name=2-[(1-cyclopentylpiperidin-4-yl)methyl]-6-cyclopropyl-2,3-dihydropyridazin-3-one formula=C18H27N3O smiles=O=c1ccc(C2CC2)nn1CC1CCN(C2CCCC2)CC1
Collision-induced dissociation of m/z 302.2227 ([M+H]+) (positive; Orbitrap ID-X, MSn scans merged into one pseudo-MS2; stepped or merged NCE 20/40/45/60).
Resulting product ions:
> 30 %: [98.096 [C6H12N+] / 166.159 [C11H20N+] / 302.223 [C18H28N3O+]]
5–30 %: [41.039 [C3H5+] / 69.070 [C5H9+] / 79.054 [C6H7+] / 81.070 [C6H9+] / 137.071 [C7H9N2O+] / 149.071 [C8H9N2O+] / 217.134 [C13H17N2O+]]
≤ 5 %: [42.034 [C2H4N+] / 44.049 [C2H6N+] / 56.049 [C3H6N+] / 68.049 [C4H6N+] / 70.065 [C4H8N+] / 80.013 [C4H2NO+] / 93.057 [C6H7N+]]
